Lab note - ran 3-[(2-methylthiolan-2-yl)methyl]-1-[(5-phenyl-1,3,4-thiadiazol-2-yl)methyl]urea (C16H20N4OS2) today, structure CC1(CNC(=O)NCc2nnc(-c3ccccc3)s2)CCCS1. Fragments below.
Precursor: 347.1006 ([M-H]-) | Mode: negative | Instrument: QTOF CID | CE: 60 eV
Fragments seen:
strong (>30%): 112.981 87.002 [C2H3N2S-]
medium (5-30%): 136.021
weak (<5%): 213.073 213.066 163.035 [C8H7N2S-] 161.022 157.071 147.095
Collision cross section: 183.3
